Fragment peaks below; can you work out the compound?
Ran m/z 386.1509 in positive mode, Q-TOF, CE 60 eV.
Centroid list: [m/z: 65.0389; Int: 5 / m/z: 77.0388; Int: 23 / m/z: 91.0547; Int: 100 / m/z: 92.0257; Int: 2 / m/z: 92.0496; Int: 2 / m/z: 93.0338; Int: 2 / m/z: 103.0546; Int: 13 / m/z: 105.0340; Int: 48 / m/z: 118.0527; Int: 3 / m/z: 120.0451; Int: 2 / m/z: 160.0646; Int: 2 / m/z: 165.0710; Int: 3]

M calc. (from [M+H]+): 386.1509 - 1.0073 = 385.1436 Da
Accurate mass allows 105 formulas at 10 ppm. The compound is C23H19N3O3 (+2.5 ppm, 16 rings plus double bonds).
With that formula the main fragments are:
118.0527 C7H6N2+, loss of C16H14NO3
105.0340 C7H5O+, loss of C16H15N3O2; benzoyl
91.0547 C7H7+, loss of C16H13N3O3; benzyl/tropylium
77.0388 C6H5+, loss of C17H15N3O3; phenyl
65.0389 C5H5+, loss of C18H15N3O3
The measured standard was N-benzyl-3-[(5-phenyl-1,3,4-oxadiazol-2-yl)methoxy]benzamide (C23H19N3O3), SMILES O=C(NCc1ccccc1)c1cccc(OCc2nnc(-c3ccccc3)o2)c1.
